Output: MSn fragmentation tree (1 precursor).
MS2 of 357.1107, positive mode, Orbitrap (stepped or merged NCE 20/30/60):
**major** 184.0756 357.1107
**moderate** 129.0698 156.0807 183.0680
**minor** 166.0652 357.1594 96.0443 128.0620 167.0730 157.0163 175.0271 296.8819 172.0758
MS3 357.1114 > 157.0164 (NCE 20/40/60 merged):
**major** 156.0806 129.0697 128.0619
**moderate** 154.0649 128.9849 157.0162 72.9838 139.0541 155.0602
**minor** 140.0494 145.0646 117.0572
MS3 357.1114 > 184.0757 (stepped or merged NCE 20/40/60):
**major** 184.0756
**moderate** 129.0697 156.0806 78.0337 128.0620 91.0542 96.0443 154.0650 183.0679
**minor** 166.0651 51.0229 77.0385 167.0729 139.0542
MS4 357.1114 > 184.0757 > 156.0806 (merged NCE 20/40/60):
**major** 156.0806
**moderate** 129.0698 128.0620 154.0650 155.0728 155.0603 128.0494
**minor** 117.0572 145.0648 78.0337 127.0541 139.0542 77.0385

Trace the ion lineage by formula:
C18H18ClN4O2+ -(C12H12N2O)-> C6H6ClN2O+
C18H18ClN4O2+ -(C6H8ClN3O)-> C12H10NO+ -(CO)-> C11H10N+
adduct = [M+H]+
formula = C18H17ClN4O2
smiles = c1ccnc(Oc2ccccc2)c1CNC(=O)c1nn(CC)cc1Cl
name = 4-CHLORO-1-ETHYL-N-[(2-PHENOXYPYRIDIN-3-YL)METHYL]-1H-PYRAZOLE-3-CARBOXAMIDE
